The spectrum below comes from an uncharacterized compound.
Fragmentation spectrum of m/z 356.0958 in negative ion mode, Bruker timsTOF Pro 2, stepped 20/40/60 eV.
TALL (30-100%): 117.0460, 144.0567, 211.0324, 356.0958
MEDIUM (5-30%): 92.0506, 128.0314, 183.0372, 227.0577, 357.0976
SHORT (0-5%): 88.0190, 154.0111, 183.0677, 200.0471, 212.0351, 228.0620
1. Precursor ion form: [M-H]-
2. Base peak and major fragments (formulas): 211.0324 C9H5F2N2O2-; 144.0567 C8H6N3-; 128.0314 C6H4F2N-
3. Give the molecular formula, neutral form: C17H13F2N5O2
4. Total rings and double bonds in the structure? 13
5. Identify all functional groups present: amide, benzene ring, aryl fluoride
6. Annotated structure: c1cc(F)c(F)cc1NC(=O)CNC(=O)c1cnn(-c2ccccc2)n1
